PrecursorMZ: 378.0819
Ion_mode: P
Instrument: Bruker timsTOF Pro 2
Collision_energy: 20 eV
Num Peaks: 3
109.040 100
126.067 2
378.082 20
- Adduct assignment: [M+H]+
- Candidate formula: C17H20BrN3O2
- Formula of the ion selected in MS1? C17H21BrN3O2+
- Annotate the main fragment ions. 109.040 C5H5N2O+
- In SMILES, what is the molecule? Cn1cc(C(=O)NCC2(c3cccc(Br)c3)CCOCC2)cn1
- Identify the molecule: N-{[4-(3-bromophenyl)oxan-4-yl]methyl}-1-methyl-1H-pyrazole-4-carboxamide
